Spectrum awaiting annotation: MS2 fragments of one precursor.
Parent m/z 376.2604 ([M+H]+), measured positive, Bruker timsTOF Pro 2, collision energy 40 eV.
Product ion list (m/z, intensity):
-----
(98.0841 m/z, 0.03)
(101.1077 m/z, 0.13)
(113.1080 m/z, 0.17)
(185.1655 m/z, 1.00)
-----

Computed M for [M+H]+: 376.2604 - 1.0073 = 375.2531
Of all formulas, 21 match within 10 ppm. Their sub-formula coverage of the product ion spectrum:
C18H34FN3O4 -0.6 ppm, 100%
C14H33N9OS +0.7 ppm, 100%
C21H33N3O3 +2.5 ppm, 100%
C19H30FN7 -4.1 ppm, 100%
C17H29N9O +9.6 ppm, 100%
Candidates C21H33N3O3 and C19H30FN7 explain the spectrum equally; C21H33N3O3 is correct (+2.5 ppm, RDBE 7).
Explaining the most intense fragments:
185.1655 C10H21N2O+, loss of C11H13NO2
113.1080 C6H13N2+, loss of C15H21NO3
101.1077 C5H13N2+, loss of C16H21NO3
98.0841 C5H10N2+, loss of C16H24NO3
Candidate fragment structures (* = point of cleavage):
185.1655 *N1CCN(C2CCOCC2)CC1C
101.1077 *N1CCN(*)C(C)C1
98.0841 *N1CCN(*)C(C)C1
Assigned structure Cc1cc(CCNC(=O)N2CCN(C3CCOCC3)CC2C)cc(C)c1O; molecular formula C21H33N3O3.
